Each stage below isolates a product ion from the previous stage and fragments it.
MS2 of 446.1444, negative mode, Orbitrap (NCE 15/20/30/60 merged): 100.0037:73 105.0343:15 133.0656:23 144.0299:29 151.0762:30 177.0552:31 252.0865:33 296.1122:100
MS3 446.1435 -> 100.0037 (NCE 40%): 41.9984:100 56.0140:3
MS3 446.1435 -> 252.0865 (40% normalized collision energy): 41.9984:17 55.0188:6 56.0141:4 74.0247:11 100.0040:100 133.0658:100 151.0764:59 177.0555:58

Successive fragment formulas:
C22H24NO9- -(C19H22O6)-> C3H2NO3-
C22H24NO9- -(C10H10O4)-> C12H14NO5-
- The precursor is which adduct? [M-H]-
- Identify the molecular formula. C22H25NO9
- Give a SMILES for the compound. c1(C)c(C)c(O)c(C)c(O)c1C(=O)Oc1cc(C)c(C(=O)NC(C(=O)O)C(C)O)c(O)c1
